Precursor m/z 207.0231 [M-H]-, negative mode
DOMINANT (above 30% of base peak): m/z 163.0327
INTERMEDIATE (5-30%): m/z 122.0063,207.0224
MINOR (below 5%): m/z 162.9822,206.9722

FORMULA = C9H8N2O2S
FRAGMENTS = 163.0327 C8H7N2S-
SMILES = c1(C)nc(-c2c[nH]cc2C(=O)O)cs1
NAME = 4-(2-methyl-1,3-thiazol-4-yl)-1H-pyrrole-3-carboxylic acid
INSTRUMENT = Orbitrap ID-X
COLLISION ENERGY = NCE 15
